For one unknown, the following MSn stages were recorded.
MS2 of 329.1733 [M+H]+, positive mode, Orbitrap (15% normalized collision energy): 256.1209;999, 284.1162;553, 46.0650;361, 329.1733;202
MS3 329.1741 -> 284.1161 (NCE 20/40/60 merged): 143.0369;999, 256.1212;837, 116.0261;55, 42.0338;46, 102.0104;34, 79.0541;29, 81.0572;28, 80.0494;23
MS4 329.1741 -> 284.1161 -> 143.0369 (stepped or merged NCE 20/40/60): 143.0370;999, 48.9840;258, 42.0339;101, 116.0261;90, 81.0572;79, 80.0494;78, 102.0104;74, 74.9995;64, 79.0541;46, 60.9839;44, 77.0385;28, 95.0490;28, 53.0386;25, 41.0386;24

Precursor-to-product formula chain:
C15H26ClN4O2+ -(C2H7N)-> C13H19ClN3O2+ -(C7H11NO2)-> C6H8ClN2+
FORMULA: C15H25ClN4O2
SMILES: C(=O)(Cn1nc(C)c(Cl)c1C)NC(CC(C)C)C(=O)N(C)C
